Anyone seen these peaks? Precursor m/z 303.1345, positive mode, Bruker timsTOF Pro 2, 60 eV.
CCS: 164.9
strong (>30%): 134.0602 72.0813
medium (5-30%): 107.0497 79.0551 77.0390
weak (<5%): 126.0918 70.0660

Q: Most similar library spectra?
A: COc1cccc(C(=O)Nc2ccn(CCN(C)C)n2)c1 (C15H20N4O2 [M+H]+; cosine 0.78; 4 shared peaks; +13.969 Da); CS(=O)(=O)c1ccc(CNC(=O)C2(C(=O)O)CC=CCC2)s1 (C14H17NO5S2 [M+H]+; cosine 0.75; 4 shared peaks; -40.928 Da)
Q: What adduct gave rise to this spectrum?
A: [M+H-CH3OH]+
Q: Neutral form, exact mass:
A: 334.1529
Q: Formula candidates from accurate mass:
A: C17H22N2O5 (+1.7 ppm), C18H18N6O (-2.3 ppm), C14H26ClF3O3 (+3.5 ppm), C11H23N6O4P (+4.8 ppm); 49 CHNOPSFCl formulas within 10 ppm
Q: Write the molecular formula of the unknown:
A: C17H22N2O5
Q: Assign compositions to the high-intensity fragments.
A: 134.0602 C8H8NO+, 107.0497 C7H7O+, 72.0813 C4H10N+
Q: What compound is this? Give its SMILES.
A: COC(=O)C(C)(C)N(C)C(=O)CCN1C(=O)COc2ccccc21
